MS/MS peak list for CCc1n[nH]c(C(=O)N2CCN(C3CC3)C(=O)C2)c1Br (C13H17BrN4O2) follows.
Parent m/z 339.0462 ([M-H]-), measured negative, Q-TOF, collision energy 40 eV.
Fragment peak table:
78.920; 65%
117.930; 13%
139.052; 9%
143.945; 48%
172.972; 100%
176.046; 6%
198.988; 7%
256.010; 20%
